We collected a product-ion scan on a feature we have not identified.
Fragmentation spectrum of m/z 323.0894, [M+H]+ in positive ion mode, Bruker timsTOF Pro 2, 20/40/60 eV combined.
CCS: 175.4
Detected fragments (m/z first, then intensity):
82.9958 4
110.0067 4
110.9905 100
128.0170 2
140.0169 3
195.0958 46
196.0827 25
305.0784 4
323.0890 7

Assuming [M+H]+, what neutral mass results? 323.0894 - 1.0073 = 322.0821 Da.
Within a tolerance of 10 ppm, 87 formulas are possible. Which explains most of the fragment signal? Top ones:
C12H19FN2O3S2 0.0 ppm, 100%
C10H13F3N6OS -0.7 ppm, 100%
C8H16F2N2O9 -0.8 ppm, 100%
C15H18N2O2S2 +3.6 ppm, 100%
C11H18N2O7S -4.2 ppm, 100%
Candidates C15H18N2O2S2 and C8H16F2N2O9 explain the spectrum equally; C15H18N2O2S2 is correct (+3.6 ppm, RDBE 8).
Major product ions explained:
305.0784 C15H17N2OS2+, loss of water (H2O)
195.0958 C10H15N2S+, loss of C5H4O2S
110.9905 C5H3OS+, loss of C10H16N2OS
110.0067 C5H4NS+, loss of C10H15NO2S
82.9958 C4H3S+, loss of C11H16N2O2S
The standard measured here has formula C15H18N2O2S2 and structure CC(C)C(CNC(=O)c1cccs1)NC(=O)c1cccs1.
